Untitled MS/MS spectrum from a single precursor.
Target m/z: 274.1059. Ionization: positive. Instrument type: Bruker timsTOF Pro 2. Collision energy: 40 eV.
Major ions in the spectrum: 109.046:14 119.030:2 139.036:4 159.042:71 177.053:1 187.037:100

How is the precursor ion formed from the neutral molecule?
[M+H]+
Identify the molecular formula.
C13H14F3NO2
Putative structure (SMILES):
c1c(C(=O)NC2CC(O)C2)ccc(C)c1C(F)(F)F
